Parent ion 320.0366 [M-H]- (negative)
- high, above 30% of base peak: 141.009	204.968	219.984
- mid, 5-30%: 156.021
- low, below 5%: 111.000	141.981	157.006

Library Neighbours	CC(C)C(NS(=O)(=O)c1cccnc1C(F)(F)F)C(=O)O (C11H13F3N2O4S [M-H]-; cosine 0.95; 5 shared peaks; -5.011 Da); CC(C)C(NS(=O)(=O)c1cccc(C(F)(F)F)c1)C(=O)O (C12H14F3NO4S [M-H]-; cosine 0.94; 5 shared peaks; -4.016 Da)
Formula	C12H16ClNO5S
Precursor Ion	C12H15ClNO5S-
Smiles	COc1cc(S(=O)(=O)NC(C(=O)O)C(C)C)ccc1Cl
Instrument	Bruker timsTOF Pro 2
Collision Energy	40 eV
Ccs	165.9
